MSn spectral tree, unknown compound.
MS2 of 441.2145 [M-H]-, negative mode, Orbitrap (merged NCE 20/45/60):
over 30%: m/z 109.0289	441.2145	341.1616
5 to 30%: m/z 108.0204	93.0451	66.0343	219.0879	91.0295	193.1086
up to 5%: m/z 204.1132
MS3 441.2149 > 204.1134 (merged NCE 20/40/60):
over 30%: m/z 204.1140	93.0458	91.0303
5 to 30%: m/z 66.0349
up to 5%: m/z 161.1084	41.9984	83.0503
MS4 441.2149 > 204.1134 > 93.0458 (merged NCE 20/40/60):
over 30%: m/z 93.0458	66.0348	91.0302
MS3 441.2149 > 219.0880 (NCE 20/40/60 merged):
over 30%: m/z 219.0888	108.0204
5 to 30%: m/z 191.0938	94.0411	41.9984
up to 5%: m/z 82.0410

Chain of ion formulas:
C23H29N4O5- -(C12H15NO4)-> C11H14N3O- -(C6H9NO)-> C5H5N2-
C23H29N4O5- -(C13H18O3)-> C10H11N4O2-
Neutral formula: C23H30N4O5
Write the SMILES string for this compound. CC(C)(C)OC(=O)N1CCCC(C(=O)Nc2cnn(CC3COc4ccccc4O3)c2)C1
